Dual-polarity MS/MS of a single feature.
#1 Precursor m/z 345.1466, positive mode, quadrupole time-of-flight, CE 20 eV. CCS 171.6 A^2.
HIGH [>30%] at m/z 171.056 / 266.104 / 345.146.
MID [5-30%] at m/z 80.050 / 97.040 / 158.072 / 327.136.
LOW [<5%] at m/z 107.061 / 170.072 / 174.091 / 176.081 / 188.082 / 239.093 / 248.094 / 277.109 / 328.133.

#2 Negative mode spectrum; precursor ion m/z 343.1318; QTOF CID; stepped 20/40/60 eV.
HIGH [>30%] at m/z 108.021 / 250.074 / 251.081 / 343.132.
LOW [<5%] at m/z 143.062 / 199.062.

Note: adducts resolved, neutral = 344.1393 from 345.1466 as [M+H]+; 344.1391 from 343.1318 as [M-H]-.
- What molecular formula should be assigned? C19H16N6O
- Which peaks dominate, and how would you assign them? from the [M-H]- precursor, 251.081 C13H9N5O-, 250.074 C13H8N5O-, 199.062 C10H7N4O-, 108.021 C4H2N3O-
- Propose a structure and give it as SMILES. O=C(Nc1ccn(Cc2ccncc2)n1)c1cccc(-n2cccn2)c1
